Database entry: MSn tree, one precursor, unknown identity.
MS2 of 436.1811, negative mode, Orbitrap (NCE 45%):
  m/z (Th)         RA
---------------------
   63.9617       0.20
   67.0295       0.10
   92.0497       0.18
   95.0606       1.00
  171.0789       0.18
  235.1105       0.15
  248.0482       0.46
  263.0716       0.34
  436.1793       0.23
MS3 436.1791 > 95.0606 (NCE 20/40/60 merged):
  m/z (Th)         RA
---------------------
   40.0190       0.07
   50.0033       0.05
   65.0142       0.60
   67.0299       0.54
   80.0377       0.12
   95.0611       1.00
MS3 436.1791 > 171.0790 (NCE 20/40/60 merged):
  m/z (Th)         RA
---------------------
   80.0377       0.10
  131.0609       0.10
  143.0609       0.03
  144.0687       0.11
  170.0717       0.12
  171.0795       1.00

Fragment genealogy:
C23H26N5O2S- -(C18H19N3O2S)-> C5H7N2-
Question: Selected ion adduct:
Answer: [M-H]-
Question: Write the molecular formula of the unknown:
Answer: C23H27N5O2S
Question: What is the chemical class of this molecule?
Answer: Sulfanilides
Question: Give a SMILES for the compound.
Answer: c1ccc2c(c1)nc(CCc1cccc(NS(=O)(=O)c3cnn(CC)c3)c1)n2CCC
Question: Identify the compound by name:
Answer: 1-ETHYL-N-{3-[2-(1-PROPYL-1H-1,3-BENZODIAZOL-2-YL)ETHYL]PHENYL}-1H-PYRAZOLE-4-SULFONAMIDE
